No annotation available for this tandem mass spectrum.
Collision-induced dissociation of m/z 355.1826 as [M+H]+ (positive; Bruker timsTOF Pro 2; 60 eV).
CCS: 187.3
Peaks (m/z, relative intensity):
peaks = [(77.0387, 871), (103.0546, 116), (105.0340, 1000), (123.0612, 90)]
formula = C21H23FN2O2
smiles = CC(C(=O)NC1CCN(C(=O)c2ccccc2)CC1)c1cccc(F)c1
